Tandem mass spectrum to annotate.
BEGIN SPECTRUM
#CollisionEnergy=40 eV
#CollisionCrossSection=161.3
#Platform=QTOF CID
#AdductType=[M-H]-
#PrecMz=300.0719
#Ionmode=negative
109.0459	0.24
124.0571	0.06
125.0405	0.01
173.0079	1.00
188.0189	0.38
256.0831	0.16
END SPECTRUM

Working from [M-H]-: M = 300.0719 + 1.0073 = 301.0792 Da.
43 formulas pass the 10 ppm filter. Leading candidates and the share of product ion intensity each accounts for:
C12H14F2N3O2P 0.0 ppm, 100%
C11H10F3N5O2 +1.7 ppm, 100%
C13H16FNO4S +2.6 ppm, 100%
C10H14F3NO6 +6.2 ppm, 100%
Fragment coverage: C13H16FNO4S equals C11H10F3N5O2. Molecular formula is C13H16FNO4S (+2.6 ppm, RDBE 6).
Which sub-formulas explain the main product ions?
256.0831 C12H15FNO2S-, loss of carbon dioxide (CO2)
188.0189 C7H7FNO2S-, loss of C6H8O2
173.0079 C7H6FO2S-, loss of C6H9NO2
109.0459 C7H6F-, loss of C6H9NO4S
Putative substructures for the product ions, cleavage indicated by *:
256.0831 *C1(C)CCN(S(=O)(=O)c2ccc(F)c(C)c2)C1
188.0189 *N(*)S(=O)(=O)c1ccc(F)c(C)c1
173.0079 *S(=O)(=O)c1ccc(F)c(C)c1
109.0459 *c1ccc(F)c(C)c1
Thus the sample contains 1-(4-fluoro-3-methylbenzenesulfonyl)-3-methylpyrrolidine-3-carboxylic acid (C13H16FNO4S), drawn as Cc1cc(S(=O)(=O)N2CCC(C)(C(=O)O)C2)ccc1F.
